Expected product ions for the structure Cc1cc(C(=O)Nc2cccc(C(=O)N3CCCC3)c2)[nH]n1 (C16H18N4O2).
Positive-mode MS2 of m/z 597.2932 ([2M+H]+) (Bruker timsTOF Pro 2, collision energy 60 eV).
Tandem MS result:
up to 5%: 200.082 [C11H10N3O+] 127.049. 5 to 30%: 299.151 [C16H19N4O2+]. over 30%: 228.077 [C12H10N3O2+] 191.119 [C11H15N2O+] 109.040 [C5H5N2O+].
